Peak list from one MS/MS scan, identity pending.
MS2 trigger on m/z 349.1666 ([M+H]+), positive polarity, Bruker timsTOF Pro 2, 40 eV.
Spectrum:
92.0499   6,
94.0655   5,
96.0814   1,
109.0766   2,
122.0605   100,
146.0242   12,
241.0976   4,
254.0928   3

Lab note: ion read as [M+H]+, so M = 349.1666 - 1.0073 = 348.1593 Da.
Mass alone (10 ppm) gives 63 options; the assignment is C20H20N4O2, error +2.0 ppm, RDBE 13.
Fragment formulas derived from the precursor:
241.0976 C14H13N2O2+, loss of C6H8N2
146.0242 C8H4NO2+, loss of C12H17N3
122.0605 C7H8NO+, loss of C13H13N3O
94.0655 C6H8N+, loss of C14H13N3O2
92.0499 C6H6N+, loss of C14H15N3O2
Substructure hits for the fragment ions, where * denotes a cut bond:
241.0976 *C(=O)c1ccccc1NC(=O)c1ccc(C)n1C
146.0242 *C(=O)Nc1ccccc1C(*)=O
122.0605 *C(=O)c1ccc(C)n1C
94.0655 *c1ccc(C)n1C
So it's Cc1ccc(C(=O)Nc2ccccc2C(=O)NCc2cccnc2)n1C, which fits C20H20N4O2.
